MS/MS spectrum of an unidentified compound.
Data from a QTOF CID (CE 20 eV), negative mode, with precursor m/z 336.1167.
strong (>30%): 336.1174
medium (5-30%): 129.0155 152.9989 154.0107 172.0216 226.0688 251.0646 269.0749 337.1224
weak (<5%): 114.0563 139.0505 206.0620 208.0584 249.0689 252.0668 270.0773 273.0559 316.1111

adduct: [M-H]-
formula: C16H17F2N3O3
groups: amide; phenol; benzene ring; aryl fluoride
smiles: CC(C)C(NC(=O)c1c(O)cc(F)cc1F)c1nc(C2CC2)no1
